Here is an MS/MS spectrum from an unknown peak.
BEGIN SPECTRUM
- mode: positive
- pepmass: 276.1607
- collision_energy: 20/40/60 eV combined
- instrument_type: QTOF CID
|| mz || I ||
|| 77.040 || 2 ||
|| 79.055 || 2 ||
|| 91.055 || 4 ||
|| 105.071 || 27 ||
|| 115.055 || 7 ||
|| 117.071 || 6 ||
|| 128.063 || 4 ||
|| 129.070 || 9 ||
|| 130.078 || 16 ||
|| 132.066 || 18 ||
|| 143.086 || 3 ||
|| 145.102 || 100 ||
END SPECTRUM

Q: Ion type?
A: [M+H]+
Q: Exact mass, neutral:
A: 275.1521
Q: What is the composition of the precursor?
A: C16H22NO3+
Q: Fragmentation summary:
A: 145.102 C11H13+, 132.066 C5H10NO3+, 130.078 C10H10+, 129.070 C10H9+, 128.063 C10H8+, 117.071 C9H9+, 115.055 C9H7+, 105.071 C8H9+
Q: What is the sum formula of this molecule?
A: C16H21NO3
Q: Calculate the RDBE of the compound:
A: 7
Q: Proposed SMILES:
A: Cc1ccc2c(c1)C(NC(=O)C1(O)CCOC1)CCC2
Q: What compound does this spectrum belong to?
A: 3-hydroxy-N-[(1R)-7-methyl-1,2,3,4-tetrahydronaphthalen-1-yl]oxolane-3-carboxamide
